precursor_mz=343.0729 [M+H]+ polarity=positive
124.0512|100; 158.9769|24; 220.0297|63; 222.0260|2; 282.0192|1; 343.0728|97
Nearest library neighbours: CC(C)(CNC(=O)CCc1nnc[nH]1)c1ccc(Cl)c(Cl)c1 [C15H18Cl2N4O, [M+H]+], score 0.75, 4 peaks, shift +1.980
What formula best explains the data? C14H16Cl2N4O2
Ion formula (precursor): C14H17Cl2N4O2+
Major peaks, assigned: 220.0297 C9H12Cl2NO+; 158.9769 C7H5Cl2+; 124.0512 C5H6N3O+
Structure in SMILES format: C(O)CN(Cc1ccc(Cl)c(Cl)c1)C(=O)Nc1cnn(C)c1
Instrument: Bruker timsTOF Pro 2
Collision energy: 20 eV
CCS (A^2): 186.1
